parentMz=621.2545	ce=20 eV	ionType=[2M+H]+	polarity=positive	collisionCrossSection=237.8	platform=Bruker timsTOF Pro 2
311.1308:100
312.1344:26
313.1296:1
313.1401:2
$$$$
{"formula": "C17H15FN4O", "fragments": "311.1308 C17H16FN4O+"}
